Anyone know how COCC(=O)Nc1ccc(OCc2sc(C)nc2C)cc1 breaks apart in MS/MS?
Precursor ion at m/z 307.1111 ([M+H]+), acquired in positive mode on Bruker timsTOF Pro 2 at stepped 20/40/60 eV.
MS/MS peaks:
|idx|Mass|int|Annotation|
|-----|-----|-----|-----|
|1|70.9954|5||
|2|85.0110|12||
|3|86.0184|3||
|4|126.0377|100|C6H8NS+|
|5|127.0454|71|C6H9NS+|
|6|128.0418|10||
|7|307.1117|11|C15H19N2O3S+|
CCS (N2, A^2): 169.8
